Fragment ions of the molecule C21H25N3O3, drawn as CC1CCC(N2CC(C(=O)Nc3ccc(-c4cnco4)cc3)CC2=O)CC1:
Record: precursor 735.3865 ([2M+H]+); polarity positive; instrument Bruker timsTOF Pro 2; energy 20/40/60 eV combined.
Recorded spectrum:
126.1287 : 13
161.0716 : 13
243.0772 : 10
272.1042 : 32
368.1981 : 100
Ion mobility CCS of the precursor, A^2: 285.7
